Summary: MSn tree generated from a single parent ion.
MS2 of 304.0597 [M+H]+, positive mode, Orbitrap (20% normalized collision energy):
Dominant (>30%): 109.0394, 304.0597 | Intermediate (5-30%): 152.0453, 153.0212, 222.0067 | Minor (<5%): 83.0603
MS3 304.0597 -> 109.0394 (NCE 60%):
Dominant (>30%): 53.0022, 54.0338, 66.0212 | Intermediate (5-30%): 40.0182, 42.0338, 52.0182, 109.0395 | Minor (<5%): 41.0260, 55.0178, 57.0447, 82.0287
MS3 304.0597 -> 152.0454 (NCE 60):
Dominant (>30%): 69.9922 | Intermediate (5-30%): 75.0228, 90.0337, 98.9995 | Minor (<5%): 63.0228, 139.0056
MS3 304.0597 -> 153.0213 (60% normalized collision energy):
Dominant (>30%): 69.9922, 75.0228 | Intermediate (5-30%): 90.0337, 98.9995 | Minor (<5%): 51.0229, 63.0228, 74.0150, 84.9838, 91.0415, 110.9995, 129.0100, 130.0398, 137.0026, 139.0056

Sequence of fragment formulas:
C13H11ClN5O2+ -(C8H6ClN3O)-> C5H5N2O+
C13H11ClN5O2+ -(C6H5N3O2)-> C7H6ClN2+
{"formula": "C13H10ClN5O2", "smiles": "Cn1nccc1C(=O)Nc1nnc(-c2ccccc2Cl)o1"}
